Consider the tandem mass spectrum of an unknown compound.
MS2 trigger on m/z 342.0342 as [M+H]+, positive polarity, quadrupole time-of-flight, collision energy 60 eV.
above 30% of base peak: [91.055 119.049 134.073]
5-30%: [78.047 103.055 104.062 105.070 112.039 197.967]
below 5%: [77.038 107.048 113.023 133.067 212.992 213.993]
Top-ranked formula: C14H16BrNO4. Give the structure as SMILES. COc1ccc(C(C)NC(=O)C2CC2C(=O)O)cc1Br.
